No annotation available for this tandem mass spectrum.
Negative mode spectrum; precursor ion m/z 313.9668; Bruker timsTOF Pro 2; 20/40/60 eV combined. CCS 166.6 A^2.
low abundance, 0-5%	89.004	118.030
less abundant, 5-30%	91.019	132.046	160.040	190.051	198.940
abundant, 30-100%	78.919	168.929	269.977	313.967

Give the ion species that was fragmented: [M-H]-
Identify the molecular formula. C11H10BrNO5
What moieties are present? carboxylic acid; amide; benzene ring; aryl bromide
Write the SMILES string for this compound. CC(NC(=O)c1cc(Br)c2c(c1)OCO2)C(=O)O
Can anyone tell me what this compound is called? (2R)-2-[(7-bromo-1,3-dioxaindan-5-yl)formamido]propanoic acid
